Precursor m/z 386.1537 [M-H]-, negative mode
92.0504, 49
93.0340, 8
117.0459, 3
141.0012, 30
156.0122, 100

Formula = C20H25N3O3S
Rdbe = 10
Smiles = O=C(CN1CCC(NS(=O)(=O)c2ccccc2)CC1)NCc1ccccc1
Name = 2-(4-benzenesulfonamidopiperidin-1-yl)-N-benzylacetamide
Instrument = Bruker timsTOF Pro 2
Collision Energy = 60 eV
Ccs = 201.2
